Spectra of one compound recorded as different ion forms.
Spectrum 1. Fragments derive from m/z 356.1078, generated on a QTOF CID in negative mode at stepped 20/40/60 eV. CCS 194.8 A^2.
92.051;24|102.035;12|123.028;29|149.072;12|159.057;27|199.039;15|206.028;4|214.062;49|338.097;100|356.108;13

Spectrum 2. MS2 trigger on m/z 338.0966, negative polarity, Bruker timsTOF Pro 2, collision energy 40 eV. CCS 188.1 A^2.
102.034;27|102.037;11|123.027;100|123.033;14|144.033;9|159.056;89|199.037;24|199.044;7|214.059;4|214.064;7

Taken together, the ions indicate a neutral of 357.1151 from 356.1078 as [M-H]-, 357.1144 from 338.0966 as [M-H-H2O]-.
- Candidate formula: C18H19N3O3S
- Major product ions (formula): from the [M-H]- precursor, 338.097 C18H16N3O2S-, 214.062 C11H8N3O2-, 159.057 C9H7N2O-, 123.028 C7H7S-, 92.051 C6H6N-
- Annotated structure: CNC(=O)c1ccccc1NC(=O)CNC(=O)c1cc2c(s1)CCC2
- Putative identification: 2-[2-({4H,5H,6H-cyclopenta[b]thiophen-2-yl}formamido)acetamido]-N-methylbenzamide
